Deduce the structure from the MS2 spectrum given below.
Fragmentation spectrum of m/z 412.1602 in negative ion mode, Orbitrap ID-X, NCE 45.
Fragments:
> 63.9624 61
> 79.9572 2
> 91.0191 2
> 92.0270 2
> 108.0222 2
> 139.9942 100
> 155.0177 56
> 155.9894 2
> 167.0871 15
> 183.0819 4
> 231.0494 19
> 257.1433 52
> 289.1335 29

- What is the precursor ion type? [M-H]-
- What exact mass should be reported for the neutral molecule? 413.1661
- Molecular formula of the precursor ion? C23H26NO4S-
- What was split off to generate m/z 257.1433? C7H7O2S
- What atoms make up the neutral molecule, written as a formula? C23H27NO4S
- Can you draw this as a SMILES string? CC1(CNC(=O)c2cccc(S(=O)(=O)Cc3ccccc3)c2)CCOC1C1CC1
